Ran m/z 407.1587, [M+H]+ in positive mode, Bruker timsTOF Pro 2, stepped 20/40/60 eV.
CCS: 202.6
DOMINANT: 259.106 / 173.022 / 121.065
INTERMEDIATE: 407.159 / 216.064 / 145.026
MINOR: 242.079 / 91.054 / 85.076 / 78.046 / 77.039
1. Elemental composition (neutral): C21H21F3N2O3
2. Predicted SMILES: COc1ccc(CC(=O)N2CCN(C(=O)c3ccc(C(F)(F)F)cc3)CC2)cc1
3. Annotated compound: 2-(4-methoxyphenyl)-1-{4-[4-(trifluoromethyl)benzoyl]piperazin-1-yl}ethan-1-one
